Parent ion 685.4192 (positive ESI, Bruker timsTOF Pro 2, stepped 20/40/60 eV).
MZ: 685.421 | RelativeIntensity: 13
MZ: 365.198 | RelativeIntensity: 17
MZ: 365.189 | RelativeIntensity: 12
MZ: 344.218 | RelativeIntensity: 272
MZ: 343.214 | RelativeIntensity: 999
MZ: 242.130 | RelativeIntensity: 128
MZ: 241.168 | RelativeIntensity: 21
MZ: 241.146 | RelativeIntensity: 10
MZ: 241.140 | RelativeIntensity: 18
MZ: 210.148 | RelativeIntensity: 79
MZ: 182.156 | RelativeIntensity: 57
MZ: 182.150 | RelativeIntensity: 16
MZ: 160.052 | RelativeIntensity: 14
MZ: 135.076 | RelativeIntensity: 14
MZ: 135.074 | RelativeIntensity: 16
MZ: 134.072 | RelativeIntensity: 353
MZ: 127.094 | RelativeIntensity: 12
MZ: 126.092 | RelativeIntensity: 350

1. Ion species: [2M+H]+
2. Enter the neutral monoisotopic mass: 342.2056
3. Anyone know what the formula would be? C19H26N4O2
4. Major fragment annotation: 343.214 C19H27N4O2+, 242.130 C14H16N3O+, 210.148 C12H20NO2+, 134.072 C7H8N3+, 126.092 C7H12NO+
5. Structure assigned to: 4-(2,2-dimethylpropanamido)-N-(2H-indazol-6-yl)cyclohexane-1-carboxamide
6. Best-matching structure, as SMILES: CC(C)(C)C(=O)NC1CCC(C(=O)Nc2ccc3c[nH]nc3c2)CC1
